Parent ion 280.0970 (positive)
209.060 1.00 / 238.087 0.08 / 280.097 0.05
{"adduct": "[M+H-CH3OH]+", "neutral_mass": "311.1158", "formula": "C18H17NO4", "precursor_ion": "C17H14NO3+", "fragments": "238.087 C15H12NO2+; 209.060 C14H9O2+", "smiles": "COC(=O)CCNC(=O)c1oc2c(ccc3ccccc32)c1C", "name": "methyl 3-({3-methylnaphtho[1,2-b]furan-2-yl}formamido)propanoate", "instrument": "Bruker timsTOF Pro 2", "collision_energy": "20 eV", "ccs": "163.3"}
